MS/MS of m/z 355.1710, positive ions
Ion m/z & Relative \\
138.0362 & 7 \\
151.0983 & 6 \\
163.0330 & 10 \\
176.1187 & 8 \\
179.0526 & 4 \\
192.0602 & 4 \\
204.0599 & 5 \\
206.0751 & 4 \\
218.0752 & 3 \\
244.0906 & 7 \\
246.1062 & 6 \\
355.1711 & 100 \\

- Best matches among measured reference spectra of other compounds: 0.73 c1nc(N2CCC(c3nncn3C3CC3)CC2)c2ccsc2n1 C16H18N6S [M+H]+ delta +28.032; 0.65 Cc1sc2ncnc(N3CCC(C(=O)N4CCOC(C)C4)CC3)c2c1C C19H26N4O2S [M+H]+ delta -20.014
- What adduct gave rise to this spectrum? [M+H]+
- Which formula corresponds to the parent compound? C18H22N6S
- Structural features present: piperidine, thiophene, pyrimidine
- Structure, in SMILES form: Cc1nc(N2CCC(c3nncn3C3CC3)CC2)c2c(C)csc2n1
- Title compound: 4-(4-cyclopropyl-4H-1,2,4-triazol-3-yl)-1-{2,5-dimethylthieno[2,3-d]pyrimidin-4-yl}piperidine
- Which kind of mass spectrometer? Bruker timsTOF Pro 2
- Energy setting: 20/40/60 eV combined
- Collision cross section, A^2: 179.1
